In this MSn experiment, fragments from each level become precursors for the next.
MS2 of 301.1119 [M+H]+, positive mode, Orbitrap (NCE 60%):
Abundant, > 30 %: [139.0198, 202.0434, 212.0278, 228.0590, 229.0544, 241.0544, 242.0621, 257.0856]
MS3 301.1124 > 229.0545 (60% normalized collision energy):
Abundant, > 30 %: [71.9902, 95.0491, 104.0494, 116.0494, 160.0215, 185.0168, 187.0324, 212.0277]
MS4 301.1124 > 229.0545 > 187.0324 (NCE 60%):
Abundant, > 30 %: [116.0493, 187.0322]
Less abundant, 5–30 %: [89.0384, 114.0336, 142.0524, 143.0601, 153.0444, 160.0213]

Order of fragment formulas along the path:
C15H17N4OS+ -(C4H8O)-> C11H9N4S+ -(CH2N2)-> C10H7N2S+
FORMULA	C15H16N4OS
SMILES	CCN(CCO)c1ncnc2c(-c3ccccc3)nsc12
